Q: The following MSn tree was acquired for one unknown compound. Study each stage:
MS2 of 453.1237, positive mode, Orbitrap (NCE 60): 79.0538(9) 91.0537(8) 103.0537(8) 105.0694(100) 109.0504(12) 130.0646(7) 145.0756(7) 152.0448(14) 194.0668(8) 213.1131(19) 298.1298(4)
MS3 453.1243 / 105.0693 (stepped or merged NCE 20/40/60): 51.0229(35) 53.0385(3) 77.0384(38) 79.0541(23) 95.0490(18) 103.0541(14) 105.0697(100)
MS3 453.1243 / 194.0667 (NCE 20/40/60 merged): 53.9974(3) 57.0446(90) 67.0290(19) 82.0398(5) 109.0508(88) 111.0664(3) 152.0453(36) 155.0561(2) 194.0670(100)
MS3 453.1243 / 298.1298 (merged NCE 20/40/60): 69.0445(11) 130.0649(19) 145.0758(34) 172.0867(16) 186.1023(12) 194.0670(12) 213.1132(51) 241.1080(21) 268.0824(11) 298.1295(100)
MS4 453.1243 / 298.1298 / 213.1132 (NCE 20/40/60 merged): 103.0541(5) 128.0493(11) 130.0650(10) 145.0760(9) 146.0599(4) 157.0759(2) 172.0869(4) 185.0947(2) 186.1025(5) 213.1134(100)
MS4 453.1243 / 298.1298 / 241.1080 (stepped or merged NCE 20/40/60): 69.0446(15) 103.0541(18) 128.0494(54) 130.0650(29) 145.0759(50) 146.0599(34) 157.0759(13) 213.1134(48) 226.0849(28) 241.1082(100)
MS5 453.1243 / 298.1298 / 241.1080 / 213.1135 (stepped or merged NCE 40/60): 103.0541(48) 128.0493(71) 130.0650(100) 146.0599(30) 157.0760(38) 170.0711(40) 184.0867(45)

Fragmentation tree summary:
C22H19ClFN6O2+, minus C14H10ClFN6O2 gives C8H9+
1. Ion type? [M+H]+
2. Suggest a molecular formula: C22H18ClFN6O2
3. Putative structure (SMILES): Cn1c(=O)c2c(n(C)c1=O)n1c(-c3c(F)cccc3Cl)nnc1n2CCc1ccccc1
